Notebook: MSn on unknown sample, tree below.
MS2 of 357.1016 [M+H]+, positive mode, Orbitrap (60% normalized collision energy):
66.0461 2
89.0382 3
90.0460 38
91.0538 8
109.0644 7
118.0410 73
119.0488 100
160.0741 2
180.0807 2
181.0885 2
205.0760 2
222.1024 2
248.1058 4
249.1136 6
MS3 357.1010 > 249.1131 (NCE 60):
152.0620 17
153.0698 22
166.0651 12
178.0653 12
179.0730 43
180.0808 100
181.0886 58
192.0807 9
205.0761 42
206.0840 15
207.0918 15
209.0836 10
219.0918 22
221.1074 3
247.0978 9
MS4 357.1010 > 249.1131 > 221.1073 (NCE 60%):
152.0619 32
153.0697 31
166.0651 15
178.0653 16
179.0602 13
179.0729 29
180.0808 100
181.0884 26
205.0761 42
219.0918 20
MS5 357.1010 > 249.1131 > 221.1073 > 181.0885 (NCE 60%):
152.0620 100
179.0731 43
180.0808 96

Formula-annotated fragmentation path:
C17H17N4O3S+ -(C2H4O3S)-> C15H13N4+ -(N2)-> C15H13N2+ -(C2H2N)-> C13H11N+
- Composition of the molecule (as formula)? C17H16N4O3S
- Resolved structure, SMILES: CS(=O)(=O)Cc1ccc(C(=O)Nc2cccc(-c3ncn[nH]3)c2)cc1
